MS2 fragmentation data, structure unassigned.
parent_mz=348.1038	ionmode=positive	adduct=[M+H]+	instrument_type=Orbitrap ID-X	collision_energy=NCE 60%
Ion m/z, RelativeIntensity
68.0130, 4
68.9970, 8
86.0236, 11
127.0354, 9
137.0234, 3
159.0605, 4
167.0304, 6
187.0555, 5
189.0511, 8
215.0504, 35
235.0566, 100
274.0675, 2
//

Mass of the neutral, [M+H]+ basis: 348.1038 - 1.0073 = 347.0965 Da
43 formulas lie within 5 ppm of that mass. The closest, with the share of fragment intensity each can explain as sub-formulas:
C18H15F2NO4 -1.1 ppm, 100%
C12H16F2N5O3P +1.8 ppm, 100%
C11H15F2N7O2S -3.1 ppm, 100%
Equal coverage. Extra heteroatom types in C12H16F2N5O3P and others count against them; C18H15F2NO4 stands (-1.1 ppm, RDBE 11).
Breaking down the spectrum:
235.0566 C13H9F2O2+, loss of C5H7NO2
215.0504 C13H8FO2+, loss of C5H8FNO2
189.0511 C12H7F2+, loss of C6H9NO4
127.0354 C7H5F2+, loss of C11H11NO4
86.0236 C3H4NO2+, loss of C15H12F2O2
Candidate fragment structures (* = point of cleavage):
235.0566 *Oc1cc(O)ccc1C(*)c1ccc(F)cc1F
127.0354 *C(*)c1ccc(F)cc1F
Identified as CCOC(=O)C1=C(N)Oc2cc(O)ccc2C1c1ccc(F)cc1F (molecular formula C18H15F2NO4).
Which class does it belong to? Phenylpropanoids and polyketides / Neoflavonoids
